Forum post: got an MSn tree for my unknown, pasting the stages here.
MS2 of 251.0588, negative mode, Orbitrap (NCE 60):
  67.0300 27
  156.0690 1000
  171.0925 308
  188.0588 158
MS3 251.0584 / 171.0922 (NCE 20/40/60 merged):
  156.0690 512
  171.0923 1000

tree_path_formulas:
C12H12ClN2O2-, minus CHClO2 gives C11H11N2-
adduct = [M+Cl]-
formula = C12H12N2O2
smiles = CCc1[nH]c(-c2ccccc2)nc1C(=O)O
